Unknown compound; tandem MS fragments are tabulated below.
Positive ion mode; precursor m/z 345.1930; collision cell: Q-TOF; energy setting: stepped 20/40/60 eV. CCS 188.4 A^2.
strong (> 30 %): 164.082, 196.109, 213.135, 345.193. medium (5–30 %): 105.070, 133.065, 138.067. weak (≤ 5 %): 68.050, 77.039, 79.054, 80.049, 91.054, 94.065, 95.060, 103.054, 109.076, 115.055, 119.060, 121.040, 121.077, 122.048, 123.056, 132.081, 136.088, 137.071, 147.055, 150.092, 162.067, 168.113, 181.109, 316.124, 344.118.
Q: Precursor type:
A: [M+H]+
Q: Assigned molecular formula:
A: C18H24N4O3
Q: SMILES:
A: COCCn1nc(C)c(NC(=O)NC2c3ccccc3CC2O)c1C
